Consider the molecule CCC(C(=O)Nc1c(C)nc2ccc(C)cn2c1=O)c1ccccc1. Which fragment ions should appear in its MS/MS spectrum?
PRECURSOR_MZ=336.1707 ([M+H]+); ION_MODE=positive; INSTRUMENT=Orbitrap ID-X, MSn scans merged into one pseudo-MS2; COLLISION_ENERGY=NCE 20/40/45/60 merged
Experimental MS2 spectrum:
strong (>30%): 336.171 [C20H22N3O2+] 147.091 [C9H11N2+] 91.054 [C7H7+] 190.097 [C10H12N3O+]
medium (5-30%): 65.038 145.076 [C9H9N2+] 135.092 119.085 [C9H11+]
